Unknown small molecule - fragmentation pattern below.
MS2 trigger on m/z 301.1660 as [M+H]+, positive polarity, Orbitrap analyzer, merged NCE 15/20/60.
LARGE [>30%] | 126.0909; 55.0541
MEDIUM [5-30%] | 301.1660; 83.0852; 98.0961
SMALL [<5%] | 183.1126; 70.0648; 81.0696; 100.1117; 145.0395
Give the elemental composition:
C16H20N4O2
Best-matching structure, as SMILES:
O=C(NCc1nc(-c2ccccc2)no1)N1CCCCCC1
